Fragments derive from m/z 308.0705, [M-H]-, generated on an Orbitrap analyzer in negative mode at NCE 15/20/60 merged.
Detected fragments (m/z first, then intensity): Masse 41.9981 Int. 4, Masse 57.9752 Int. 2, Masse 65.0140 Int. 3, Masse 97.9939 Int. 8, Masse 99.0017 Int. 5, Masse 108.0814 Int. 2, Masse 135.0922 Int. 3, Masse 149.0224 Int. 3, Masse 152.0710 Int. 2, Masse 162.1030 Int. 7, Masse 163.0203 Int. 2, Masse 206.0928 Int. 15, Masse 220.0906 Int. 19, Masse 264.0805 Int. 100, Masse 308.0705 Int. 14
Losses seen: CO2 (carbon dioxide) to 264.0805. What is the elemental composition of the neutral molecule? C13H15N3O4S. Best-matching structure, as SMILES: CC(C)CC(NC(=O)c1cnc2sccn2c1=O)C(=O)O.
